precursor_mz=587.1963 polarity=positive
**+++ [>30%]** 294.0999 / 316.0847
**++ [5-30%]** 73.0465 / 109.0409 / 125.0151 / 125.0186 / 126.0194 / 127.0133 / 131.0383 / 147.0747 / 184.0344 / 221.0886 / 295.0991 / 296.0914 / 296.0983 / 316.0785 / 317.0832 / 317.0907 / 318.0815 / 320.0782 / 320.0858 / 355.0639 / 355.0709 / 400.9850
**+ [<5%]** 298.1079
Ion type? [2M+H]+
Formula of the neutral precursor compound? C14H16ClN3O2
Deduced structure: Cc1cc(CNC(=O)N(C)Cc2cccc(Cl)c2)on1
Identified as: 1-[(3-chlorophenyl)methyl]-1-methyl-3-[(3-methyl-1,2-oxazol-5-yl)methyl]urea
Instrument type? Bruker timsTOF Pro 2
Which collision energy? stepped 20/40/60 eV
